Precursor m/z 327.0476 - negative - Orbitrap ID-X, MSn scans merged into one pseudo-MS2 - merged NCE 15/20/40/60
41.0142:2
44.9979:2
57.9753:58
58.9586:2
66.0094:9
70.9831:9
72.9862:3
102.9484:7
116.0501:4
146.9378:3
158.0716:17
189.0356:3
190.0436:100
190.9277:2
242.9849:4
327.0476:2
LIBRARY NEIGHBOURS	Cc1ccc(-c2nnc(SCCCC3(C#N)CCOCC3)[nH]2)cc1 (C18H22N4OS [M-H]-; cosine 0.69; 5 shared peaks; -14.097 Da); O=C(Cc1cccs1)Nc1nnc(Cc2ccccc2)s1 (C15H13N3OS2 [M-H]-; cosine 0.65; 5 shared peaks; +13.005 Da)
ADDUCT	[M-H]-
FORMULA	C16H13ClN4S
GROUPS	thioether, benzene ring, aryl chloride
SMILES	Clc1ccccc1C1Nn2c(Cc3ccccc3)nnc2S1
NAME	3-benzyl-6-(2-chlorophenyl)-5,6-dihydro[1,2,4]triazolo[3,4-b][1,3,4]thiadiazole
